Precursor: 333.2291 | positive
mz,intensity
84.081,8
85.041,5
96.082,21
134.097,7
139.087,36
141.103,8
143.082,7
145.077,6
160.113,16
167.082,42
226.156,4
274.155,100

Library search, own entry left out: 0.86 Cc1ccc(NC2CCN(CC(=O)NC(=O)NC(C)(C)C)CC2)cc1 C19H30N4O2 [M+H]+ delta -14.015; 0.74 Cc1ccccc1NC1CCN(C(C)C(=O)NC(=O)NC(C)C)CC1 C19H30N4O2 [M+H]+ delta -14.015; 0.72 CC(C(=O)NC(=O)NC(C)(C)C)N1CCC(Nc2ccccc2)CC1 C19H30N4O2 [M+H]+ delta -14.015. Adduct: [M+H]+. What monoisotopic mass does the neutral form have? 332.2212. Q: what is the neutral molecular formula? C18H28N4O2. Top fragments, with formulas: 274.155 C15H20N3O2+, 167.082 C8H11N2O2+, 160.113 C11H14N+, 139.087 C7H11N2O+, 96.082 C6H10N+. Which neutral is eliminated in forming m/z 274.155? C3H9N. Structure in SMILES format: CCCNC(=O)NC(=O)CN1CCC(Nc2ccc(C)cc2)CC1. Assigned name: 1-(2-{4-[(4-methylphenyl)amino]piperidin-1-yl}acetyl)-3-propylurea. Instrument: Bruker timsTOF Pro 2. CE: stepped 20/40/60 eV. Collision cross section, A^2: 192.1.
